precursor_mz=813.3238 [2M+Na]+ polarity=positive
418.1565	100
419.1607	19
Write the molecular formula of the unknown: C22H25N3O2S. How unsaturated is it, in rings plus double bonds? 12. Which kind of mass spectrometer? Bruker timsTOF Pro 2. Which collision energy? 20 eV. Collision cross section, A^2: 278.2.
